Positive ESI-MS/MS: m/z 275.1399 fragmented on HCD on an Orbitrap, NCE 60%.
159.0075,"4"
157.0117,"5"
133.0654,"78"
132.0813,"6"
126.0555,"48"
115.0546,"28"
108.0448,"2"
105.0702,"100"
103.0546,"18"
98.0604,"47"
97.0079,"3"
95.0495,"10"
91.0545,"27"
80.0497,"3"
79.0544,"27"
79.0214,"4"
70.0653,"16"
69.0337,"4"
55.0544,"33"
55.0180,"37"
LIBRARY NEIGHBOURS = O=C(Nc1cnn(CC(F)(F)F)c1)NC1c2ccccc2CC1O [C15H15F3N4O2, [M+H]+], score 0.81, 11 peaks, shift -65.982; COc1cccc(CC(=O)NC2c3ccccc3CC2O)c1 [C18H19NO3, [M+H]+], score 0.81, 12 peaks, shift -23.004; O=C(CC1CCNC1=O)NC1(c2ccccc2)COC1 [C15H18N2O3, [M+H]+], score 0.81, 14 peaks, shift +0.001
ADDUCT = [M+H]+
CANDIDATE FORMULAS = C10H21F3N2OS (-0.2 ppm), C8H18N8OS (+0.7 ppm), C12H19FN2O4 (-1.0 ppm), C15H18N2O3 (+3.2 ppm), C14H23ClO3 (-3.5 ppm); 8 CHNOPSFCl formulas within 5 ppm
FORMULA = C15H18N2O3
FRAGMENTS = 133.0654 C9H9O+; 126.0555 C6H8NO2+; 115.0546 C9H7+; 105.0702 C8H9+; 98.0604 C5H8NO+; 79.0544 C6H7+; 55.0544 C4H7+; 55.0180 C3H3O+
DIAGNOSTIC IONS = 91.0545 = benzyl/tropylium
RDBE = 8
GROUPS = amide; lactam; alcohol; benzene ring
SMILES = O=C1CC(C(=O)NC2c3ccccc3CC2O)CCN1
